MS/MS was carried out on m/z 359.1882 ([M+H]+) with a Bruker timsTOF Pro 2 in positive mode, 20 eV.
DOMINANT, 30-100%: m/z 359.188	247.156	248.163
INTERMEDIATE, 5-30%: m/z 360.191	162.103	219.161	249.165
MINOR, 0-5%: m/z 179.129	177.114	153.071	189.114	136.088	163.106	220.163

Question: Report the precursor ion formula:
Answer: C19H24FN4O2+
Question: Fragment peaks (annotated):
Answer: 248.163 C15H22NO2+, 247.156 C13H19N4O+, 219.161 C12H19N4+
Question: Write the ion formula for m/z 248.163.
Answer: C15H22NO2+
Question: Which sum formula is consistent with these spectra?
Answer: C19H23FN4O2
Question: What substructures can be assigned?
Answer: amide, aniline nitrogen, benzene ring, piperidine, pyrimidine, aryl fluoride
Question: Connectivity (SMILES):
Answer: C1CCC(c2ccnc(N)n2)CN1C(=O)C(C)(C)Oc1ccc(F)cc1
